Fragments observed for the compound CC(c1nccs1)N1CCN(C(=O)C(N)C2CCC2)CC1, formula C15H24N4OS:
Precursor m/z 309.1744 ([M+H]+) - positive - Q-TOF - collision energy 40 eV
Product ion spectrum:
Big peaks: 113.108 [C6H13N2+], 84.082 [C5H10N+]
Mid-size peaks: 224.178 [C12H22N3O+], 141.101, 139.087 [C7H11N2O+], 121.065 [C8H9O+]
Small peaks: 174.090, 167.063, 157.063, 112.020, 67.055 [C5H7+]
